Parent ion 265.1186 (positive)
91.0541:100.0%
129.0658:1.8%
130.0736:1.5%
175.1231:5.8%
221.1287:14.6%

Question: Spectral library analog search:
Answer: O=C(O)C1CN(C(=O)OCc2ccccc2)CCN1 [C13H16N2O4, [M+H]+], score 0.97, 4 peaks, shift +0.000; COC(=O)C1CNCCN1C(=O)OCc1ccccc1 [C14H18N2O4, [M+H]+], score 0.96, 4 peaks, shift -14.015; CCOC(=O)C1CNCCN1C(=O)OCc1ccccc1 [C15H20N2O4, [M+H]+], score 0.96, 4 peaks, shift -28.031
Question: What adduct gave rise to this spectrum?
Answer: [M+H]+
Question: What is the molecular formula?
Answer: C13H16N2O4
Question: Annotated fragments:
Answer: 221.1287 C12H17N2O2+, 175.1231 C11H15N2+, 91.0541 C7H7+
Question: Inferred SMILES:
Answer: O=C(O)C1CCCN(C(=O)OCc2ccccc2)N1
Question: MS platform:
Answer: Orbitrap ID-X
Question: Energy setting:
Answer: NCE 20
